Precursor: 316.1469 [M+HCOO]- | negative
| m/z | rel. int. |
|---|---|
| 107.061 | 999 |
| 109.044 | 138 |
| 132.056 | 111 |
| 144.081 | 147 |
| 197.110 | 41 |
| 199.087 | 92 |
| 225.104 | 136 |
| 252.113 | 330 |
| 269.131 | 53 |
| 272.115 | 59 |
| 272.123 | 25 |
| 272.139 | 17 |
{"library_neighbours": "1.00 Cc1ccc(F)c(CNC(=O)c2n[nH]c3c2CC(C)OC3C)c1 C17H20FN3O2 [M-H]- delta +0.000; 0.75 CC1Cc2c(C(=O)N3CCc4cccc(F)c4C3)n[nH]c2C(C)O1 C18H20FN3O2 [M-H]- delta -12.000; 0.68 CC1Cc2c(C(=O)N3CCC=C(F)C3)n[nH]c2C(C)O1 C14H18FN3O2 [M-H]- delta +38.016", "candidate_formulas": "C8H22FN5O2S (+3.2 ppm), C13H19F2N3O (-3.4 ppm), C10H20F3N3O2 (-7.6 ppm), C10H23ClFN3O2 (+8.9 ppm); 11 CHNOPSFCl formulas within 10 ppm", "formula": "C13H19F2N3O", "smiles": "Cc1cc(C)n(C(C)C(=O)N(CC(F)F)C2CC2)n1", "instrument": "Bruker timsTOF Pro 2", "collision_energy": "40 eV", "ccs": "191.7"}
